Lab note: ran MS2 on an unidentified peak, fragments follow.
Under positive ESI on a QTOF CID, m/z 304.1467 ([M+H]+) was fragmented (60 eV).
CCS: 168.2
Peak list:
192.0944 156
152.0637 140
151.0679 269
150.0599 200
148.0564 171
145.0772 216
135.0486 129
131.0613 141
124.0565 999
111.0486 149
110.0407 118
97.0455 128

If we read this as [M+H]+, the neutral should be 304.1467 - 1.0073 = 303.1394 Da.
Accurate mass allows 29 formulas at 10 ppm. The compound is C16H18FN3O2 (+3.7 ppm, 9 rings plus double bonds).
Sub-formulas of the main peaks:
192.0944 C10H11FN3+, loss of C6H8O2
97.0455 C6H6F+, loss of C10H13N3O2
Bond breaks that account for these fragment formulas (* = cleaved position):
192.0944 *Nc1cc(C)nn1-c1ccccc1F
97.0455 *c1ccccc1F
Formula C16H18FN3O2 - structure n1(-c2ccccc2F)nc(C)cc1NC(=O)C1CCOCC1.
